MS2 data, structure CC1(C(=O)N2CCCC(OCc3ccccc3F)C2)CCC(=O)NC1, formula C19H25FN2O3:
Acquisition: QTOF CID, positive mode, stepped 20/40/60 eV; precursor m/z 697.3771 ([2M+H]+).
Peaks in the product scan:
109.045=16 "C7H6F+"; 126.092=6 "C7H12NO+"; 202.149=12; 212.127=7 "C11H18NO3+"; 349.192=100 "C19H26FN2O3+"
CCS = 252.0
